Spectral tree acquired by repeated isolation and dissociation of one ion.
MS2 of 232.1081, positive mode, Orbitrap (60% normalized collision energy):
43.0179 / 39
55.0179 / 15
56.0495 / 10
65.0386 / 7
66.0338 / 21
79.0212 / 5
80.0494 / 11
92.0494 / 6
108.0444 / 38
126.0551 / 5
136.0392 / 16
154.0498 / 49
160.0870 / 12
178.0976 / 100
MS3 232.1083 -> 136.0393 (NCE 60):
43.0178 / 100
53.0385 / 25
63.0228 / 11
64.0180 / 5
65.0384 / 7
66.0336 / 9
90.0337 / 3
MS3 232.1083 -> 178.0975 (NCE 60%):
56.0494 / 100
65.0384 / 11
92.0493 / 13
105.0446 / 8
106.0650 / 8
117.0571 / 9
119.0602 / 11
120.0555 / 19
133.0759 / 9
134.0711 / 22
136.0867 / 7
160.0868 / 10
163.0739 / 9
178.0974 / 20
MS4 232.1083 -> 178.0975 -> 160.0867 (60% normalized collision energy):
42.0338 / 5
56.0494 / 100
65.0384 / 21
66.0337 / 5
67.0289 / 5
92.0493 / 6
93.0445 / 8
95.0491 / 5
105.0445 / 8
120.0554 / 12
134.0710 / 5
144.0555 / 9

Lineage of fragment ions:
C12H14N3O2+ -(C3H2O)-> C9H12N3O+ -(H2O)-> C9H10N3+
Adduct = [M+H-H2O]+
Formula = C12H15N3O3
Smiles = Cc1cc(=O)n(CCC(=O)O)c2nn(C)c(C)c12
